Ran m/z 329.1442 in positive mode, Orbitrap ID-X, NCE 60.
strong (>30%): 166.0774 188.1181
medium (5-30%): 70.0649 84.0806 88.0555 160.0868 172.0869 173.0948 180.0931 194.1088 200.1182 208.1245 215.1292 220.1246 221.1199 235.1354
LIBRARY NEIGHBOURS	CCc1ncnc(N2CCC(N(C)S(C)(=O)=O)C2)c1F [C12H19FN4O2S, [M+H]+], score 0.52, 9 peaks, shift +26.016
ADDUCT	[M+H]+
CANDIDATE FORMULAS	C14H21FN4O2S (0.0 ppm), C12H24O10 (-0.1 ppm), C22H17FN2 (-2.0 ppm), C17H26ClO2P (+3.1 ppm), C13H20N4O6 (-4.1 ppm); 22 CHNOPSFCl formulas within 5 ppm
FORMULA	C14H21FN4O2S
SMILES	n1cnc(N2CCC(N(C)S(C)(=O)=O)CC2)c(F)c1C1CC1
